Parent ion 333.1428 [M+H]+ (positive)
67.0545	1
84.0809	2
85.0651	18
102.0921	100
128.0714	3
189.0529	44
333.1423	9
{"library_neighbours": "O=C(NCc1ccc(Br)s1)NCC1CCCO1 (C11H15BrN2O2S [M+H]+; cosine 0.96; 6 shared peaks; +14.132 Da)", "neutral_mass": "332.1348", "candidate_formulas": "C15H19F3N2O3 (+2.2 ppm), C14H24ClF3O3 (-3.3 ppm), C13H24N4O2S2 (+4.4 ppm), C9H22ClFN6O4 (-6.0 ppm), C10H26ClN4O4P (-7.5 ppm); 61 CHNOPSFCl formulas within 10 ppm", "formula": "C15H19F3N2O3", "fragments": "189.0529 C9H8F3O+; 102.0921 C5H12NO+; 85.0651 C5H9O+", "smiles": "COc1ccc(C(NC(=O)NCC2CCCO2)C(F)(F)F)cc1", "instrument": "Bruker timsTOF Pro 2", "collision_energy": "20 eV", "ccs": "172.5"}
